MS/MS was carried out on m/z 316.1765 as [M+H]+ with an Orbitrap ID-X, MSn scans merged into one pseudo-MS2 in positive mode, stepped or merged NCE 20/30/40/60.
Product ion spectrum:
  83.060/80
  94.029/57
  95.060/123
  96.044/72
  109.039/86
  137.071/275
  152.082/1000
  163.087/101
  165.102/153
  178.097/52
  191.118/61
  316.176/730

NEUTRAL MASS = 315.1695
PRECURSOR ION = C16H22N5O2+
FRAGMENTS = 165.102 C9H13N2O+, 163.087 C9H11N2O+, 152.082 C7H10N3O+, 137.071 C7H9N2O+, 109.039 C5H5N2O+, 96.044 C5H6NO+, 95.060 C5H7N2+, 83.060 C4H7N2+
FORMULA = C16H21N5O2
RDBE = 9
GROUPS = methoxy; pyridine; piperazine; pyrimidine
SMILES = CCOc1cccc(N2CCN(c3nccc(OC)n3)CC2)n1
